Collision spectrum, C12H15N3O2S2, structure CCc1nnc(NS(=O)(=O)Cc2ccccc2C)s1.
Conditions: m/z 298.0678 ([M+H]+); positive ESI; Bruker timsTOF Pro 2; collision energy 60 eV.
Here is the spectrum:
#MZ	relative abundance	Annotation
105.070	100	C8H9+
77.038	54	C6H5+
79.054	32	C6H7+
103.054	30	C8H7+
Collision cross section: 160.1
